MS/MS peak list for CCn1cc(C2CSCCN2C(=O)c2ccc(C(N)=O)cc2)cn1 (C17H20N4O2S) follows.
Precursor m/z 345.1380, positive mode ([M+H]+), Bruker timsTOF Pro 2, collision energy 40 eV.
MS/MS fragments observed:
- major: 105.0342 [C7H5O+],148.0400 [C8H6NO2+]
- moderate: 77.0389 [C6H5+],103.0182 [C7H3O+],120.0452 [C7H6NO+],136.0231 [C7H6NS+],153.0490 [C7H9N2S+],199.0877 [C12H11N2O+]
Collision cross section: 188.5
